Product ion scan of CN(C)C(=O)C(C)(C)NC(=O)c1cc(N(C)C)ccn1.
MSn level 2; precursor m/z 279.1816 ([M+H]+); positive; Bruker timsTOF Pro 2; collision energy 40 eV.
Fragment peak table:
[207.1370, 3]
[206.1293, 30] "C11H16N3O+"
[165.1014, 3] "C9H13N2O+"
[149.0712, 11] "C8H9N2O+"
[121.0761, 100] "C7H9N2+"
[106.0506, 2]
Collision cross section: 167.4
